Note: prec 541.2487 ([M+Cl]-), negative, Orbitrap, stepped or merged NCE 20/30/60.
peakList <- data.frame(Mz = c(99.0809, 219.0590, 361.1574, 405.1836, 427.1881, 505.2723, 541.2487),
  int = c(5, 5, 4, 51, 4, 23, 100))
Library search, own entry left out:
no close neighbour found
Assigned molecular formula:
C27H42N2O5S
MS2 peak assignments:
505.2723 C27H41N2O5S-
Which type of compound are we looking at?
Phenylpropanoids and polyketides > Macrolides and analogues > Epothilones and analogues
Functional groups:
lactam; ketone; alcohol; thiazole; epoxide
Propose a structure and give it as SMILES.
CC(=Cc1csc(C)n1)C1CC2OC2(C)CCCC(C)C(O)C(C)C(=O)C(C)(C)C(O)CC(=O)N1
Name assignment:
Ixabepilone
